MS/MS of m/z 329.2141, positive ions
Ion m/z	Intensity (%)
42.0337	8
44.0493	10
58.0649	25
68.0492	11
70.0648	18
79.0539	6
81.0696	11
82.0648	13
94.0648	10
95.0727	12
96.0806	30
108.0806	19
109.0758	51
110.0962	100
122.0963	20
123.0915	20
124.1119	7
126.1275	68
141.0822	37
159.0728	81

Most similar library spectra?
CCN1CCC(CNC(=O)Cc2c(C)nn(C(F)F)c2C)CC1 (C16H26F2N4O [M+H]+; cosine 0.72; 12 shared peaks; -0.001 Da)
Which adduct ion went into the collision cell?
[M+H]+
Which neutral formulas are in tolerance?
C10H28N6O6 (-0.6 ppm), C18H32O3S (-1.2 ppm), C16H26F2N4O (-2.0 ppm), C9H23F3N10 (+2.7 ppm), C11H29FN6O2S (+3.5 ppm); 9 CHNOPSFCl formulas within 5 ppm
Identify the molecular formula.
C16H26F2N4O
Identify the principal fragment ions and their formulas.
159.0728 C7H9F2N2+, 141.0822 C7H10FN2+, 126.1275 C8H16N+, 122.0963 C8H12N+, 110.0962 C7H12N+, 109.0758 C6H9N2+, 96.0806 C6H10N+, 58.0649 C3H8N+
Annotation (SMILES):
Cc1nn(C(F)F)c(C)c1CC(=O)NCCC1CCN(C)CC1
Which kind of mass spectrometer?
Orbitrap ID-X
Collision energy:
60% (normalized)
